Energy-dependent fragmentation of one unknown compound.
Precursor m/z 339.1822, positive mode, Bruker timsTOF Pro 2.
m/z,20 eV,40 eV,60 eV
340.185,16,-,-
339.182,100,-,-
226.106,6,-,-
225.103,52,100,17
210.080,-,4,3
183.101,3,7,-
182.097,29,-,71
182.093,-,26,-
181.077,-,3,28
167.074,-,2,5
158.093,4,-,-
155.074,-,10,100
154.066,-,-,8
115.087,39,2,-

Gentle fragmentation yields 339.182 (C19H23N4O2+) as the main ion, while stronger fragmentation makes 155.074 (C11H9N+) the main ion.
Adduct: [M+H]+
Fragments: 225.103 C14H13N2O+, 182.097 C13H12N+, 182.093 C8H12N3O2+, 181.077 C12H9N2+, 155.074 C11H9N+, 115.087 C5H11N2O+
Formula: C19H22N4O2
Smiles: CC(=O)NC1CN(C(=O)NC(C)c2ccc(-c3ccncc3)cc2)C1
